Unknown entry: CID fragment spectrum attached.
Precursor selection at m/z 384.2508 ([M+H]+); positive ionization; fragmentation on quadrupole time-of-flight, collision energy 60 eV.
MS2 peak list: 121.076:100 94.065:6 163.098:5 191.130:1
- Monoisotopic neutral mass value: 383.2434
- Elemental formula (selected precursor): C20H30N7O+
- What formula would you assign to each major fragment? 163.098 C8H11N4+; 121.076 C7H9N2+
- Which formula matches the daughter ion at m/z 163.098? C8H11N4+
- Which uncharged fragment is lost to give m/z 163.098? C12H19N3O
- What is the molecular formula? C20H29N7O
- What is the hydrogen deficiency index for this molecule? 10
- Present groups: amide, secondary amine, aniline nitrogen, pyrrolidine, imidazole, pyrimidine
- SMILES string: Cc1nc(C(=O)N(C)C)nc(N2CCC(NCc3cnc4n3CCC4)C2)c1C
